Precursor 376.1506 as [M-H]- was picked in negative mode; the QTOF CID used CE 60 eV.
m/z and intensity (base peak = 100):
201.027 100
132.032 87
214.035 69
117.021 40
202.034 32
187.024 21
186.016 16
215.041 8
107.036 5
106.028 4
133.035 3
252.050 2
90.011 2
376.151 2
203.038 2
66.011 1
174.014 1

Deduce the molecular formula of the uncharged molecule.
C17H18F3N7
Inferred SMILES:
FC(F)(F)c1nc(NCC2CCN(c3ccncc3)CC2)c2nc[nH]c2n1
